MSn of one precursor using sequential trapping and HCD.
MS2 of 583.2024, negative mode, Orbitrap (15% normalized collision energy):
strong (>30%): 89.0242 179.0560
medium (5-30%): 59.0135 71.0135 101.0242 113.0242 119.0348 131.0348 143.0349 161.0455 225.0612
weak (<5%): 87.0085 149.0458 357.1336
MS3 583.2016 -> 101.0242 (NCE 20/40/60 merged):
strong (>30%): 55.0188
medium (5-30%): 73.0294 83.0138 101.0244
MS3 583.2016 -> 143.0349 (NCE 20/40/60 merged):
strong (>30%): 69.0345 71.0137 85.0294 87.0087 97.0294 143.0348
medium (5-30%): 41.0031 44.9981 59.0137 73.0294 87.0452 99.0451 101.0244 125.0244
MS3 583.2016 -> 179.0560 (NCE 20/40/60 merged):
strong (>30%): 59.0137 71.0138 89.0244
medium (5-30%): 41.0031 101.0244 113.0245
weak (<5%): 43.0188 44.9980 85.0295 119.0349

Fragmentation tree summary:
C27H35O14- -(C23H30O11)-> C4H5O3-
C27H35O14- -(C21H28O10)-> C6H7O4-
C27H35O14- -(C21H24O8)-> C6H11O6-
Question: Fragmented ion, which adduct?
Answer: [M+HCOO]-
Question: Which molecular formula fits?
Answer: C26H34O12
Question: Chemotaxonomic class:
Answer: Lignans, neolignans and related compounds > Lignan glycosides
Question: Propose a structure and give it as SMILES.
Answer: COc1cc(C2OCC(C(OC3OC(CO)C(O)C(O)C3O)c3ccc(O)c(OC)c3)C2CO)ccc1O
Question: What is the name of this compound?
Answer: Tanegoside (Not validated)
